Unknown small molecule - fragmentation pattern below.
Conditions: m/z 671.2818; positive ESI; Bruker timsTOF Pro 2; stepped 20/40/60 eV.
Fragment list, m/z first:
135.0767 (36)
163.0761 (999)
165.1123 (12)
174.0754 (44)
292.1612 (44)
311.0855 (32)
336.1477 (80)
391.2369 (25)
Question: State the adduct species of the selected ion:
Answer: [2M+H]+
Question: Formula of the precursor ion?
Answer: C34H43N2O12+
Question: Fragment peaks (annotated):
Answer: 174.0754 C7H12NO4+; 163.0761 C10H11O2+
Question: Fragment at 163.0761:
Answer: C10H11O2+
Question: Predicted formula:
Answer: C17H21NO6
Question: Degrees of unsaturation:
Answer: 8
Question: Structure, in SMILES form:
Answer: COc1ccc2c(c1)OCCC2NC(=O)C1=CC(O)C(O)C(O)C1
